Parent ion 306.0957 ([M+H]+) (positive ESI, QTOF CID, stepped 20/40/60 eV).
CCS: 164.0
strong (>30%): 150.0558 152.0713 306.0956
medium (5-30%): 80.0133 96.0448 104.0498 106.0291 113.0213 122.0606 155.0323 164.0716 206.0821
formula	C13H14F3NO4
precursor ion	C13H15F3NO4+
fragments	155.0323 C5H6F3O2+; 113.0213 C3H4F3O+; 106.0291 C6H4NO+; 104.0498 C7H6N+; 96.0448 C5H6NO+
smiles	c1(NC(=O)CCOCC(F)(F)F)ccc2c(c1)OCCO2
name	N-(2,3-dihydro-1,4-benzodioxin-6-yl)-3-(2,2,2-trifluoroethoxy)propanamide
